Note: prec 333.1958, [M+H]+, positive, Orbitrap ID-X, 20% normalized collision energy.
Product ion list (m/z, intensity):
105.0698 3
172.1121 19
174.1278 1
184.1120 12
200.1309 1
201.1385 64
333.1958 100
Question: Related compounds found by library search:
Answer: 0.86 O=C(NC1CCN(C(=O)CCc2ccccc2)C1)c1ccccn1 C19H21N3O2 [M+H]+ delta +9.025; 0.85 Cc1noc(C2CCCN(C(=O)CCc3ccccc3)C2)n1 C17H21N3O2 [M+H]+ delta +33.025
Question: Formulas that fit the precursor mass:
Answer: C14H25F5N2O (-0.5 ppm), C22H24N2O (-1.0 ppm), C9H23F3N8O2 (-3.3 ppm), C19H25FN2O2 (-4.5 ppm); 12 CHNOPSFCl formulas within 5 ppm
Question: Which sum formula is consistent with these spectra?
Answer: C22H24N2O
Question: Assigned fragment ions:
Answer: 201.1385 C13H17N2+; 184.1120 C13H14N+; 172.1121 C12H14N+
Question: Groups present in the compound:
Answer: amide; benzene ring; indole
Question: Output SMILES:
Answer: CCn1cc2c3c(cccc31)CN(C(=O)Cc1ccccc1C)CC2
Question: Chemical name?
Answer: 1-(1-ETHYL-1,3,4,6-TETRAHYDRO-5H-AZEPINO[5,4,3-CD]INDOL-5-YL)-2-(2-METHYLPHENYL)-1-ETHANONE
